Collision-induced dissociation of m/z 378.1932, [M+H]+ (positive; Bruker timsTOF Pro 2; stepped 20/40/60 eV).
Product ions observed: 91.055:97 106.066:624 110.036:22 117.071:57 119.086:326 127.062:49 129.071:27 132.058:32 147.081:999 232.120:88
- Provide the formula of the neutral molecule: C21H23N5O2
- Predicted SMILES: c1cc(CCn2ccc(NC(=O)NC3CCOc4c(C)cccc43)n2)ccn1
